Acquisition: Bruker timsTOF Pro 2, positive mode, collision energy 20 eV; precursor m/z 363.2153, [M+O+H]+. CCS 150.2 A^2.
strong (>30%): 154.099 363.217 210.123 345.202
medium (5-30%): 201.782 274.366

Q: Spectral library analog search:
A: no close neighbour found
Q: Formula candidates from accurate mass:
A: C19H32F2OS (-3.1 ppm), C9H28ClFN10O (+3.2 ppm), C17H26N6O2 (+4.0 ppm), C16H30N2O6 (+7.9 ppm), C25H27F (+9.9 ppm); 27 CHNOPSFCl formulas within 10 ppm
Q: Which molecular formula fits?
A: C17H26N6O2
Q: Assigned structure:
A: CN(C)c1ncc(CNC(=O)C2CCCOC2c2cnn(C)c2)n1C
